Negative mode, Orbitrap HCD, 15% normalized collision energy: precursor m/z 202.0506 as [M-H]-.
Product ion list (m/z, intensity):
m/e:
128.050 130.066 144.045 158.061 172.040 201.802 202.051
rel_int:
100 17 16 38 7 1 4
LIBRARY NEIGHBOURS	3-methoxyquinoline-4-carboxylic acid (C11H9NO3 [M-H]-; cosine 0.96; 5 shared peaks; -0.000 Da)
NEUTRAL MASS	203.0582
FORMULA	C11H9NO3
PRECURSOR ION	C11H8NO3-
SMILES	COc1c(C(=O)O)cnc2ccccc12
